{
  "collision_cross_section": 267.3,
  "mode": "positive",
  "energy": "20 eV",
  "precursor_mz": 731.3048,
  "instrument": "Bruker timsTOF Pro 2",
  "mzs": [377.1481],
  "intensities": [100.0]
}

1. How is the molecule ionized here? [2M+Na]+
2. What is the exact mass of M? 354.1580
3. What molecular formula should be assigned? C20H22N2O4
4. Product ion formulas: 377.1481 C20H22N2NaO4+
